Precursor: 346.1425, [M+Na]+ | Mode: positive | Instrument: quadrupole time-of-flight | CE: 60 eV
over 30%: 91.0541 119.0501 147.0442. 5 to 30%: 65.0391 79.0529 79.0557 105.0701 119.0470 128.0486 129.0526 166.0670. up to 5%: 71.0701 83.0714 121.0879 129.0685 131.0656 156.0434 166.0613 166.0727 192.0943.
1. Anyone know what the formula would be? C20H21NO3
2. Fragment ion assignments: 147.0442 C9H7O2+, 128.0486 C9H6N+, 119.0501 C8H7O+, 105.0701 C8H9+, 91.0541 C7H7+
3. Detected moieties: lactone, amide, benzene ring
4. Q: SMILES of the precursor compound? CCN(C(=O)C1Cc2ccccc2C(=O)O1)c1cc(C)ccc1C
5. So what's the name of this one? N-(2,5-dimethylphenyl)-N-ethyl-1-oxo-3,4-dihydro-1H-2-benzopyran-3-carboxamide
